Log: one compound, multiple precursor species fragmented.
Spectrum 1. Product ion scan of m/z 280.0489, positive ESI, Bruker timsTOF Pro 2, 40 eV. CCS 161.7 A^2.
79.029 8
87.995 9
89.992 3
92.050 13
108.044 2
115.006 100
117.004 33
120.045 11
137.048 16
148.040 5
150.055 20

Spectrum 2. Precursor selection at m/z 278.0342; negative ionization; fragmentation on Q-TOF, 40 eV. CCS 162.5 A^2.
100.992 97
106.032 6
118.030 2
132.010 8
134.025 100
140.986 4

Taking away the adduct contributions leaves 279.0416 from 280.0489 as [M+H]+; 279.0415 from 278.0342 as [M-H]-.
1. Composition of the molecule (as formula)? C12H10ClN3O3
2. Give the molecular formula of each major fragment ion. from the [M-H]- precursor, 140.986 C5H2ClN2O-, 134.025 C7H4NO2-, 132.010 C7H2NO2-, 100.992 C3H2ClN2-
3. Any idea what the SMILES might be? c12ccc(NC(=O)Cn3cc(Cl)cn3)cc1OCO2
